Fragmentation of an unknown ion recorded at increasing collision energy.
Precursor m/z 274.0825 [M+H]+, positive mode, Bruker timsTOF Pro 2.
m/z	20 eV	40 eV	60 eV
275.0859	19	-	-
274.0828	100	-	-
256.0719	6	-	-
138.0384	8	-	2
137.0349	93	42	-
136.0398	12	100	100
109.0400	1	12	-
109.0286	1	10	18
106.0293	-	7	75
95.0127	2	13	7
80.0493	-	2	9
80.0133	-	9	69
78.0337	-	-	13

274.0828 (C13H12N3O4+) dominates at low energy and 136.0398 (C7H6NO2+) at high energy.
Q: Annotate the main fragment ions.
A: 137.0349 C6H5N2O2+; 136.0398 C7H6NO2+; 109.0400 C5H5N2O+; 109.0286 C6H5O2+; 106.0293 C6H4NO+; 80.0133 C4H2NO+; 78.0337 C5H4N+
Q: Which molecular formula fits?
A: C13H11N3O4
Q: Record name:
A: N-(1,3-dioxaindan-5-yl)-1-methyl-6-oxo-1,6-dihydropyridazine-3-carboxamide
Q: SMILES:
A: Cn1nc(C(=O)Nc2ccc3c(c2)OCO3)ccc1=O
